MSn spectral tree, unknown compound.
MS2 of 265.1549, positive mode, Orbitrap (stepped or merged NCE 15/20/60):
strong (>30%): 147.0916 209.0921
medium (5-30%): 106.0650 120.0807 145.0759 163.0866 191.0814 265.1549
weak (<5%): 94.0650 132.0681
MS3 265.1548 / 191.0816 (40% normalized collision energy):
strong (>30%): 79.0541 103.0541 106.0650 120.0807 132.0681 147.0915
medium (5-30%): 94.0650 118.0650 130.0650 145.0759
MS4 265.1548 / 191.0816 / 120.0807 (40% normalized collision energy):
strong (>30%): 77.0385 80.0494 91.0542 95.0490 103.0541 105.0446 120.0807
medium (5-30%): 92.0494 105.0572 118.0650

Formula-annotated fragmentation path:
C14H21N2O3+, minus C4H10O gives C10H11N2O2+, minus C2HNO2 gives C8H10N+
1. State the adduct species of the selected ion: [M+H]+
2. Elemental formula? C14H20N2O3
3. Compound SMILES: CC(C)(C)OC(=O)N1CCc2nc(CO)ccc2C1
